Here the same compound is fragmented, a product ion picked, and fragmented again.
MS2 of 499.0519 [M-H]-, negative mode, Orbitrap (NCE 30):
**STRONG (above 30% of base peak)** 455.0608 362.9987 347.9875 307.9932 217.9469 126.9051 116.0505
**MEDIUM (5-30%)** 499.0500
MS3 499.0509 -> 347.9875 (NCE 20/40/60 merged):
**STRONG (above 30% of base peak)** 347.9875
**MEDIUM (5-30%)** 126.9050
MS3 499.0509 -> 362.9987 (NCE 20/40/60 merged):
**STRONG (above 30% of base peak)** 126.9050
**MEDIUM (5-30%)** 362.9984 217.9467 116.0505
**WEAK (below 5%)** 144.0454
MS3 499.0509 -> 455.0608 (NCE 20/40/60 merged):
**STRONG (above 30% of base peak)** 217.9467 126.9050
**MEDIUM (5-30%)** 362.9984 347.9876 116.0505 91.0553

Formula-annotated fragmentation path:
C23H20IN2O3- -(C8H9NO2)-> C15H11INO-
C23H20IN2O3- -(C8H8O2)-> C15H12IN2O-
C23H20IN2O3- -(CO2)-> C22H20IN2O-
Question: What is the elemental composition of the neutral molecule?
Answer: C23H21IN2O3
Question: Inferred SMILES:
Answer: O=C(O)c1cc(I)ccc1NC(=O)C(Cc1ccccc1)NCc1ccccc1
